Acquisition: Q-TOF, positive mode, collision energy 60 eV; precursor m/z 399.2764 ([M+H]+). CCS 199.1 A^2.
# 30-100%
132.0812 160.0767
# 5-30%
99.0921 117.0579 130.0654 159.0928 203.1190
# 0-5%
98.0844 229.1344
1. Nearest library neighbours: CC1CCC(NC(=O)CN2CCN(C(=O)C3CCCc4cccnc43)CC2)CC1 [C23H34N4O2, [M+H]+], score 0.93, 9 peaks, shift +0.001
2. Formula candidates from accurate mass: C23H34N4O2 (+2.4 ppm), C18H40FN2O4P (-4.6 ppm), C18H32F2N8 (-6.7 ppm); 39 CHNOPSFCl formulas within 10 ppm
3. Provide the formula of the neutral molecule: C23H34N4O2
4. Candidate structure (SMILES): CN(C(=O)CN1CCN(C(=O)C2CCCc3cccnc32)CC1)C1CCCCC1
5. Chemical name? N-cyclohexyl-N-methyl-2-[4-(5,6,7,8-tetrahydroquinoline-8-carbonyl)piperazin-1-yl]acetamide
